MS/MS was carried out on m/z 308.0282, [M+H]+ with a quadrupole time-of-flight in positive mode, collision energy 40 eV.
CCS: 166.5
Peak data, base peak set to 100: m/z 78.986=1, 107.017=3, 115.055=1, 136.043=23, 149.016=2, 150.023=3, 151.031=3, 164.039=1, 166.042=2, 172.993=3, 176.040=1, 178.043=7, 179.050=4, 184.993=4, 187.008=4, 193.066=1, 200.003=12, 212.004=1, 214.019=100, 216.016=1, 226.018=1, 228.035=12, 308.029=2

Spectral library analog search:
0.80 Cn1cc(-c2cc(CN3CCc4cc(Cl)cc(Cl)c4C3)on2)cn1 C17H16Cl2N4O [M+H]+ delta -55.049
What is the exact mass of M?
307.0201
Candidate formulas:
C12H15Cl2NO2S (+2.8 ppm), C7H5F3N7O2P (+4.8 ppm), C7H9ClF3N3O5 (+8.6 ppm); 70 CHNOPSFCl formulas within 10 ppm
Which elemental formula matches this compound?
C12H15Cl2NO2S
Enter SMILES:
CS(=O)(=O)CCN1CCc2cc(Cl)cc(Cl)c2C1
